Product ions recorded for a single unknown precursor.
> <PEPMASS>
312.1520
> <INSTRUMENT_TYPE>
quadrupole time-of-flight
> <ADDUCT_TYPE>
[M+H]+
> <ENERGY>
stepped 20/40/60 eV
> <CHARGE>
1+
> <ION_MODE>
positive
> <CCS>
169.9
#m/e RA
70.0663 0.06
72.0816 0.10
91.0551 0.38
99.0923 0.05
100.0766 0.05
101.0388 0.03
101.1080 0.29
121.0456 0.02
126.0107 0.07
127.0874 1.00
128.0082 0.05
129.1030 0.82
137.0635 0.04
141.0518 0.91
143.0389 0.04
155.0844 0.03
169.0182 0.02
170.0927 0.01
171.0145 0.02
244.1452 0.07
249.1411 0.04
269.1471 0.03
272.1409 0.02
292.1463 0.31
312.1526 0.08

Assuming [M+H]+, subtracting the adduct gives 312.1520 - 1.0073 = 311.1447 Da for the neutral.
We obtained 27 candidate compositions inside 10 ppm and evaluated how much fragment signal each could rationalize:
C15H19F2N3O2 +0.6 ppm, 97%
C10H17N9O3 -2.3 ppm, 84%
C8H16F3N9O +5.6 ppm, 93%
Best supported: C15H19F2N3O2, mass error +0.6 ppm, RDBE 7.
Product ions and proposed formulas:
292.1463 C15H19FN3O2+, loss of hydrogen fluoride (FH)
141.0518 C8H7F2+, loss of C7H13N3O2
129.1030 C6H13N2O+, loss of C9H7F2NO
127.0874 C6H11N2O+, loss of C9H9F2NO
101.1080 C5H13N2+, loss of C10H7F2NO2
72.0816 C4H10N+, loss of C11H10F2N2O2
70.0663 C4H8N+, loss of C11H12F2N2O2
Here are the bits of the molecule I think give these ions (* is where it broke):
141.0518 *Cc1ccc(C(F)F)cc1
129.1030 *N1CC(=O)N(C)C(C)C1
127.0874 *N1CC(=O)N(C)C(C)C1
72.0816 *CC(C)N(*)C
Pretty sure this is C1C(=O)N(C)C(C)CN1C(=O)NCc1ccc(C(F)F)cc1 - formula checks out as C15H19F2N3O2.
